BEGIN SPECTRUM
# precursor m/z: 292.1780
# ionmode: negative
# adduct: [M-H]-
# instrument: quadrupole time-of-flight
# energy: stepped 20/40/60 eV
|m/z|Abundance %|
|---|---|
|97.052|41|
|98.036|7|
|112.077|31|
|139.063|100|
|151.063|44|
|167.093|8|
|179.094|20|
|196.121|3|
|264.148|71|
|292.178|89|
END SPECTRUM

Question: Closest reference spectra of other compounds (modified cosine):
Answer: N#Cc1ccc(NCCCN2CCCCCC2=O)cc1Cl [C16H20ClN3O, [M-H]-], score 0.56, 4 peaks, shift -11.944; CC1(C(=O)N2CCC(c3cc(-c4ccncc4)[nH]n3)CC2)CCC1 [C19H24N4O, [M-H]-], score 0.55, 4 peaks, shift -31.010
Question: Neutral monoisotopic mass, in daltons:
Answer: 293.1852
Question: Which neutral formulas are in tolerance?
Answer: C14H23N5O2 (+0.3 ppm), C12H22F3N5 (+8.7 ppm), C14H28FNO2S (+9.5 ppm); 9 CHNOPSFCl formulas within 10 ppm
Question: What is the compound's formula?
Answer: C14H23N5O2
Question: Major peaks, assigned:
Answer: 264.148 C12H18N5O2-; 196.121 C8H14N5O-; 179.094 C8H11N4O-; 167.093 C7H11N4O-; 151.063 C6H7N4O-; 139.063 C5H7N4O-; 112.077 C6H10NO-; 97.052 C3H5N4-
Question: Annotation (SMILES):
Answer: CCn1cnnc1CNC(=O)CCNC(=O)C1CCCC1
